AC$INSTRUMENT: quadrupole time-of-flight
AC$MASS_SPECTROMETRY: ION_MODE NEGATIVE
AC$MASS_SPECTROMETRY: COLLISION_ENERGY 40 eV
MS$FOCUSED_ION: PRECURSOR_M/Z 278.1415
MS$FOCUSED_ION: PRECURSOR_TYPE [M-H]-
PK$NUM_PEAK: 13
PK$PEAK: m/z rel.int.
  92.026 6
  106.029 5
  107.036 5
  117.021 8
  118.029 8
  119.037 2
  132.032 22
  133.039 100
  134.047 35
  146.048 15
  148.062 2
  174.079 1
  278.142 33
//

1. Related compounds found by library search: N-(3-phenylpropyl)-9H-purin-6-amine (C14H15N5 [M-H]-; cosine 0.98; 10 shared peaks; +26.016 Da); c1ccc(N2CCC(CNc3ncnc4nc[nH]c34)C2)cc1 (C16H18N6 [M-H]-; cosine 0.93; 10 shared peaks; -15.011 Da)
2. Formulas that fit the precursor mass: C16H17N5 (+1.4 ppm), C15H21NO4 (+6.2 ppm), C10H19F2N5O2 (-6.8 ppm), C11H23FN3O2P (-8.7 ppm), C9H22N5O3P (+9.9 ppm); 15 CHNOPSFCl formulas within 10 ppm
3. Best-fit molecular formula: C16H17N5
4. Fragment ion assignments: 134.047 C5H4N5-, 133.039 C5H3N5-, 132.032 C5H2N5-
5. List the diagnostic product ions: 134.047 = deprotonated adenine
6. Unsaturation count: 11
7. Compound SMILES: c1ccc2c(c1)CCC(CNc1ncnc3nc[nH]c13)C2
